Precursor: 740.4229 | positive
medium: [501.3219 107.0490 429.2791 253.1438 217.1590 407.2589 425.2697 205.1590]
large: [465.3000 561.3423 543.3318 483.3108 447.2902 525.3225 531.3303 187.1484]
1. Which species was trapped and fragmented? [M+NH4]+
2. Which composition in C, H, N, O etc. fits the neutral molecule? C38H58O13
3. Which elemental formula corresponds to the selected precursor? C38H62NO13+
4. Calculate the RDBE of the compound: 10
5. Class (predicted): Triterpenoids
6. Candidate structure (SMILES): CC(=O)OC1C(O)CC2(C)C(CCC3(C)C2CC=C2C4C5(CCC(COC6OC(CO)C(O)C(O)C6O)(OC5=O)C4(C)O)C(O)CC23C)C1(C)C
7. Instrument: Orbitrap ID-X
8. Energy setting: NCE 15
